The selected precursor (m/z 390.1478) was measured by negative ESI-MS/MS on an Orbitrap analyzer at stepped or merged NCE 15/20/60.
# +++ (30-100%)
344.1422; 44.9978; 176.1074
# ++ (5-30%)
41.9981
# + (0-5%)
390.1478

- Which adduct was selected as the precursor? [M+HCOO]-
- So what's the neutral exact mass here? 345.1496
- Formulas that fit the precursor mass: C20H24ClNO2 (+0.1 ppm), C11H20FN9OS (+0.1 ppm), C10H27N5O4S2 (-2.5 ppm), C14H24F4NO2P (+4.4 ppm); 28 CHNOPSFCl formulas within 5 ppm
- Which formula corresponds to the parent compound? C20H24ClNO2
- Any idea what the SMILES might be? CC(C)(C)c1ccc(C(=O)NCCC(O)c2cccc(Cl)c2)cc1
